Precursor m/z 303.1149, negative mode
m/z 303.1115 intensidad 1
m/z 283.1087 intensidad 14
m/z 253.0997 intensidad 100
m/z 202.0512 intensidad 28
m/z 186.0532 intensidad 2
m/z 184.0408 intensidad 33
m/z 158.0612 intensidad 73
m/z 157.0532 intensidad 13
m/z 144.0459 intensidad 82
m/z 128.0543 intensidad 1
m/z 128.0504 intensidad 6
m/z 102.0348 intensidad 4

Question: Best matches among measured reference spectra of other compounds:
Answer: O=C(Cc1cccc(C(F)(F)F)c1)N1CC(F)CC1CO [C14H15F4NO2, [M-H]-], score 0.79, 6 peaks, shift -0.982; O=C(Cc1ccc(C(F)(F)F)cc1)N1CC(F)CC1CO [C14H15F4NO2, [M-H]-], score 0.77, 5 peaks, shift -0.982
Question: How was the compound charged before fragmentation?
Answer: [M-H]-
Question: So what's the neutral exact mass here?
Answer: 304.1223
Question: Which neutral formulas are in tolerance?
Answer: C16H17FN2O3 (-0.5 ppm), C11H21ClN6S (-5.0 ppm), C8H18F2N4O6 (+9.0 ppm); 43 CHNOPSFCl formulas within 10 ppm
Question: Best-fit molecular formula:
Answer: C16H17FN2O3
Question: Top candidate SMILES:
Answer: O=C(Cn1ccc(=O)c2ccccc21)N1CC(F)CC1CO
Question: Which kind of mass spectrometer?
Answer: Bruker timsTOF Pro 2
Question: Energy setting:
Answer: 20/40/60 eV combined
Question: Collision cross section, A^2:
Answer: 172.1
